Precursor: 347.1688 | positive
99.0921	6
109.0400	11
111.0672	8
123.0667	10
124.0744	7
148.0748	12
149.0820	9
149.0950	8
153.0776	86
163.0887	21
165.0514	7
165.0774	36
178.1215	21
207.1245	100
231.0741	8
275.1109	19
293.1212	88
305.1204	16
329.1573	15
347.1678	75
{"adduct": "[M+H]+", "formula": "C18H20F2N4O", "precursor_ion": "C18H21F2N4O+", "fragments": "293.1212 C14H15F2N4O+, 207.1245 C10H15N4O+, 153.0776 C6H9N4O+", "smiles": "OC1CC(c2ccc(F)c(F)c2)N(c2cc(NCC3CC3)ncn2)C1", "instrument": "Bruker timsTOF Pro 2", "collision_energy": "40 eV", "ccs": "181.4"}
